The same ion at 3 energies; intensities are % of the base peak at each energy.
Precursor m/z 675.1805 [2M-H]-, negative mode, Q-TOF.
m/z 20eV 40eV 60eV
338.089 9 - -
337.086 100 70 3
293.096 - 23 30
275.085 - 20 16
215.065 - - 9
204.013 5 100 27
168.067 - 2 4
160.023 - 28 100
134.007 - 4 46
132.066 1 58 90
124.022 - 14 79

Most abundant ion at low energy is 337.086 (C15H17N2O5S-); at high energy it is 160.023 (C9H6NS-).
Suggest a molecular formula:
C15H18N2O5S
Proposed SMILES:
COCCN(CC(=O)O)C(=O)CC1Sc2ccccc2NC1=O
